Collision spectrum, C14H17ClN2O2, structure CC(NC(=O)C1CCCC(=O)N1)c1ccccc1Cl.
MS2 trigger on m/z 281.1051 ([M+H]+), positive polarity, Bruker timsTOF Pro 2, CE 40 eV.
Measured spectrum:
Peak: 103.0544 / 100 "C8H7+"
Peak: 139.0315 / 77 "C8H8Cl+"
Peak: 98.0601 / 52 "C5H8NO+"
Peak: 77.0386 / 16 "C6H5+"
Peak: 70.0650 / 5 "C4H8N+"
Peak: 102.0472 / 2 "C8H6+"
